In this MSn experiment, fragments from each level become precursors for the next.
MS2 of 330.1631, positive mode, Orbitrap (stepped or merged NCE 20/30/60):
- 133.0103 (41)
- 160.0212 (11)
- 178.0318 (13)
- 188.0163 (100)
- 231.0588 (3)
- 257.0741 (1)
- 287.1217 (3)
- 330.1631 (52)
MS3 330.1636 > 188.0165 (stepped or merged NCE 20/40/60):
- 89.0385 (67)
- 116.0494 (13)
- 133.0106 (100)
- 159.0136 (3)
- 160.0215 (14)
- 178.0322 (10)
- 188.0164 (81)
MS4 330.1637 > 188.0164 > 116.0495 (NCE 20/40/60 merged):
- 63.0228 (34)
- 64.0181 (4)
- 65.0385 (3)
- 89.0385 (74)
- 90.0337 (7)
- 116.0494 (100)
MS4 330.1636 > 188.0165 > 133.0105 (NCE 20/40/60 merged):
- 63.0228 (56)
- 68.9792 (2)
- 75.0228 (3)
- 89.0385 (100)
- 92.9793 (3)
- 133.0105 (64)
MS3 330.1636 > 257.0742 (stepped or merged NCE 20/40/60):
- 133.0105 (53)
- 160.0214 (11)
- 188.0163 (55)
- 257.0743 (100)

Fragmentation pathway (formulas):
C18H24N3OS+ -(C8H18N2)-> C10H6NOS+ -(C2HNO)-> C8H5S+
C18H24N3OS+ -(C4H11N)-> C14H13N2OS+
{"adduct": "[M+H]+", "formula": "C18H23N3OS", "name": "1-(2-METHYLPROPYL)-4-[6-(THIOPHEN-2-YL)PYRIDINE-3-CARBONYL]PIPERAZINE", "smiles": "CC(C)CN1CCN(C(=O)c2ccc(-c3cccs3)nc2)CC1"}
